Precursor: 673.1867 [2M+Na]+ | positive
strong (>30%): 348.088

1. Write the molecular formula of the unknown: C15H19NO5S
2. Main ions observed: 348.088 C15H19NNaO5S+
3. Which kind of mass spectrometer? Bruker timsTOF Pro 2
4. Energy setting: 40 eV
5. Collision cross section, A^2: 241.7
